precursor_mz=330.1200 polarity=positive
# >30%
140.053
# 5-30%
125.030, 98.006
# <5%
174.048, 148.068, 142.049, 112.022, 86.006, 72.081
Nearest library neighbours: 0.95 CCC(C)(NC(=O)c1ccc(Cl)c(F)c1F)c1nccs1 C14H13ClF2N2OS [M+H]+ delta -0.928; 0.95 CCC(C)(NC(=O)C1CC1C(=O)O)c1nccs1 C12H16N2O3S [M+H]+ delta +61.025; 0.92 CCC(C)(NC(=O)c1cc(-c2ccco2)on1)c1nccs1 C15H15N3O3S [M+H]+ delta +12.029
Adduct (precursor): [M+H]+
Formula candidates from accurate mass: C13H17F2N5OS (+1.6 ppm), C10H24ClN5OS2 (+5.0 ppm), C12H21F2NO5S (+5.7 ppm), C12H19N5O4S (-9.3 ppm); 52 CHNOPSFCl formulas within 10 ppm
Composition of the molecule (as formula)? C13H17F2N5OS
Annotated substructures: urea; pyrazole; thiazole
Assigned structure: CCC(C)(NC(=O)Nc1cnn(CC(F)F)c1)c1nccs1
MS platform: Bruker timsTOF Pro 2
CE: 40 eV
Collision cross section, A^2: 169.7
